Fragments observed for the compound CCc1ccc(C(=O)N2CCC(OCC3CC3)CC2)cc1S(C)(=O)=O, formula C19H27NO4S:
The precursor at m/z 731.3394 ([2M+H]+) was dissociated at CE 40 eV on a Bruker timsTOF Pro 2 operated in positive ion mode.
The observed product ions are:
211.043[69]; 294.116[151]; 312.127[720]; 366.175[1000]
CCS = 276.7
